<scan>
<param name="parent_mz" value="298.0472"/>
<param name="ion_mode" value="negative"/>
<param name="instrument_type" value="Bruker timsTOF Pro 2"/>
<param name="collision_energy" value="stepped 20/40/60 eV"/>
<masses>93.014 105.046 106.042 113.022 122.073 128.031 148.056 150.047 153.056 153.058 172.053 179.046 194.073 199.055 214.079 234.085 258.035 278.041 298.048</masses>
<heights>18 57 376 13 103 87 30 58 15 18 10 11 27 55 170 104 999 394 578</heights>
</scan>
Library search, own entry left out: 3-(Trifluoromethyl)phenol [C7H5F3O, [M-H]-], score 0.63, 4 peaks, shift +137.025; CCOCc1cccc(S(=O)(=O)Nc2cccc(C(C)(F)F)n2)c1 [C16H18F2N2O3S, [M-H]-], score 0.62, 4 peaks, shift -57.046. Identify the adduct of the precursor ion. [M-H]-. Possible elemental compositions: C14H15ClFNOS (-0.7 ppm), C12H11F2N3O2S (+1.6 ppm), C15H10FN3OS (+5.4 ppm), C7H14FN5O3S2 (+7.6 ppm); 53 CHNOPSFCl formulas within 10 ppm. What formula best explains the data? C12H11F2N3O2S. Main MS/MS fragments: 278.041 C12H9FN3O2S-, 258.035 C12H8N3O2S-, 105.046 C6H5N2-. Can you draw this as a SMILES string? n1c(C)cc(C)nc1NS(=O)(=O)c1cccc(F)c1F.
